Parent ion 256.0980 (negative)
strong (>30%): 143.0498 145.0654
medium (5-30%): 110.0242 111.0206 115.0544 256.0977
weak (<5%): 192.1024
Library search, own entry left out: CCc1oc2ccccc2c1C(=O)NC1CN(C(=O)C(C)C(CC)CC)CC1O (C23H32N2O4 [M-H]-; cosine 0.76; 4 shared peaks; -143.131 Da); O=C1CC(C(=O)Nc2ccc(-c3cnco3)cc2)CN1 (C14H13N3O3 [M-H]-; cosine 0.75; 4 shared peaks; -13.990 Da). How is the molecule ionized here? [M-H]-. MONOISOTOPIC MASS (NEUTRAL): 257.1052. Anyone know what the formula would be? C15H15NO3. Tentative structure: O=C(NC1CCCc2c(O)cccc21)c1ccoc1. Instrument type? Bruker timsTOF Pro 2. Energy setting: 20/40/60 eV combined. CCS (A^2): 178.9.
